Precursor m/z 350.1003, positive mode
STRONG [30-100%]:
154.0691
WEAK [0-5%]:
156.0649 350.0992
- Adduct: [M+H]+
- Formulas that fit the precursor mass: C16H19N3O2S2 (+3.3 ppm), C21H13F2NO2 (+4.6 ppm), C16H11F4N5 (-5.8 ppm); 94 CHNOPSFCl formulas within 10 ppm
- Neutral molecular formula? C16H19N3O2S2
- Main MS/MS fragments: 154.0691 C8H12NS+
- Report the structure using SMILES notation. Cc1nc(C(C)(C)NS(=O)(=O)Cc2cccc(C#N)c2)sc1C
- MS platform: Bruker timsTOF Pro 2
- Which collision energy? 20 eV
- CCS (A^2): 175.5
